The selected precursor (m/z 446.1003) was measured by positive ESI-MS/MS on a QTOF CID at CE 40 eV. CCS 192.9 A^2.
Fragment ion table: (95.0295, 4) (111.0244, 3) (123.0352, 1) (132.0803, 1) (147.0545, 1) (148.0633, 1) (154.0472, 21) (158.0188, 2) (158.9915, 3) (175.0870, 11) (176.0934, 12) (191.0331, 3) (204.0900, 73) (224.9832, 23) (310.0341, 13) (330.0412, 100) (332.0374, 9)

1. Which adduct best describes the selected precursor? [M+NH4]+
2. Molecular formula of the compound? C18H15F3N2O5S
3. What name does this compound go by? N-{4-[(2,5-dioxopyrrolidin-1-yl)methyl]phenyl}-2-(trifluoromethoxy)benzene-1-sulfonamide
4. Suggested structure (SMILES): O=C1CCC(=O)N1Cc1ccc(NS(=O)(=O)c2ccccc2OC(F)(F)F)cc1
